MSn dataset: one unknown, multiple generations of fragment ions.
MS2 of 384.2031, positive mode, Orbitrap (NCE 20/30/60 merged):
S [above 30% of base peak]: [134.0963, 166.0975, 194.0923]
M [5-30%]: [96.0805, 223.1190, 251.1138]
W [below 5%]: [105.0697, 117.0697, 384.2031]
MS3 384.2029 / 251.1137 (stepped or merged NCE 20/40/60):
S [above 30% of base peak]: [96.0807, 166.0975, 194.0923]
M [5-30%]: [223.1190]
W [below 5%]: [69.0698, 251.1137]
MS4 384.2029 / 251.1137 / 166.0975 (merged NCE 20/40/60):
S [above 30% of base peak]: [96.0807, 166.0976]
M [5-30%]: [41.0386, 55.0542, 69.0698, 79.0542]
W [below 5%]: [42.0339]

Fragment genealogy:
C20H26N5O3+, minus C9H11N gives C11H15N4O3+, minus C3H3NO2 gives C8H12N3O+
1. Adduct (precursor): [M+H]+
2. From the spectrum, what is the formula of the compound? C20H25N5O3
3. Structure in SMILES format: O=C(Cn1nc2n(c1=O)CCCCC2)NCC(=O)N1CCc2ccccc2C1
